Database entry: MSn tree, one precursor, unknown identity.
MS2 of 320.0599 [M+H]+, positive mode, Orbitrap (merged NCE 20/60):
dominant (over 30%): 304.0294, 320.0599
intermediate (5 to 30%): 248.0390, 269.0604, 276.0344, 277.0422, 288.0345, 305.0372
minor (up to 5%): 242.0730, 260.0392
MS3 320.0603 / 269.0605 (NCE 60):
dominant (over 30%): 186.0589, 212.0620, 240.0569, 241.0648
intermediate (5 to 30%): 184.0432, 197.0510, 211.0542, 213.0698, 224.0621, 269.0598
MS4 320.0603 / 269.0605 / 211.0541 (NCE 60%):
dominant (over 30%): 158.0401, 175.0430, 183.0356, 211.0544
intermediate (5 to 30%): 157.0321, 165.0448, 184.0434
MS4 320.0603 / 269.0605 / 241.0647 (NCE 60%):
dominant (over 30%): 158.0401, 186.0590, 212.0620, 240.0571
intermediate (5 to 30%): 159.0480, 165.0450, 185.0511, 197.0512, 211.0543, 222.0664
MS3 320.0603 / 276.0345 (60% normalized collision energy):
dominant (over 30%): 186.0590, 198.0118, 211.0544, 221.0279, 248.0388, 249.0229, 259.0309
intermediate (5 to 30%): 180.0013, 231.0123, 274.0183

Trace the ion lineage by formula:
C15H12ClFN3O2+, minus CH4Cl gives C14H8FN3O2+, minus CO gives C13H8FN3O+
C15H12ClFN3O2+, minus C2H4O gives C13H8ClFN3O+
Candidate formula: C15H11ClFN3O2. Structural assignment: COc1cc2ncnc(Nc3ccc(F)c(Cl)c3)c2cc1O.
